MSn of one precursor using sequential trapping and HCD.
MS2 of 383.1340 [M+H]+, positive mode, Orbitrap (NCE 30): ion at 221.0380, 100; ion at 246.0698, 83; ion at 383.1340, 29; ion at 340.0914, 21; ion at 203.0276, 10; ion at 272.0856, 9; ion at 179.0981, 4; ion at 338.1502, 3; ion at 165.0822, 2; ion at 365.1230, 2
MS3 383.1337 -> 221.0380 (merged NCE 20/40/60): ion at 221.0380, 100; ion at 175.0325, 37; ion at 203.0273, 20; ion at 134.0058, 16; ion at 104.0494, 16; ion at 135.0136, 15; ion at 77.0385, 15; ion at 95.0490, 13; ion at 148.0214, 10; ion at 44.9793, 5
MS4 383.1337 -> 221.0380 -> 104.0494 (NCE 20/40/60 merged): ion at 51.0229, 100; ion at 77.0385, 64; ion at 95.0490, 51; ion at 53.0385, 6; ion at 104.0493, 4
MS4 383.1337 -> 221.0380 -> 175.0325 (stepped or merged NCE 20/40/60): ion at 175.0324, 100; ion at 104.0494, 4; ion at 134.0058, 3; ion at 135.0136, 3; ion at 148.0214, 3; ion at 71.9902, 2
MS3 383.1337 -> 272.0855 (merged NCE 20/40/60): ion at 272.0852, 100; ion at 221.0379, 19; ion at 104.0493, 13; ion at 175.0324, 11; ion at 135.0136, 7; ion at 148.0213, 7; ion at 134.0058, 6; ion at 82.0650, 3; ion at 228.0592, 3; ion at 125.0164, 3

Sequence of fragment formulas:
C20H20FN4OS+ -(C6H6FN)-> C14H14N3OS+
Formula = C20H19FN4OS
Smiles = O=C(c1csc(Nc2ccccc2)n1)N1CCN(c2ccccc2F)CC1
